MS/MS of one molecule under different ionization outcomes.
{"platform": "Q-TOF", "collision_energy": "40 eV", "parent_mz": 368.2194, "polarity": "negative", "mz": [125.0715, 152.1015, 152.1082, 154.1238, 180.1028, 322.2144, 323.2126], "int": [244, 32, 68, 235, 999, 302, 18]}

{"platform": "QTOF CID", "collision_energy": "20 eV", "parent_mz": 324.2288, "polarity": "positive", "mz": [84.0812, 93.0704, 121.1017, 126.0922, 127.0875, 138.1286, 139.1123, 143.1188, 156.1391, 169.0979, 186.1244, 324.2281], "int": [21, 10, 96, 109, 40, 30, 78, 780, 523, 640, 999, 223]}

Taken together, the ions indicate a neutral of 323.2212 from 368.2194 as [M+HCOO]-; 323.2215 from 324.2288 as [M+H]+.
FORMULA	C17H29N3O3
FRAGMENTS	from the [M+H]+ precursor, 186.1244 C8H16N3O2+; 169.0979 C8H13N2O2+; 156.1391 C9H18NO+; 143.1188 C7H15N2O+; 126.0922 C7H12NO+
NAME	3-(1-acetylpiperidin-4-yl)-1-[2-(hydroxymethyl)bicyclo[2.2.2]octan-2-yl]urea
SMILES	CC(=O)N1CCC(NC(=O)NC2(CO)CC3CCC2CC3)CC1
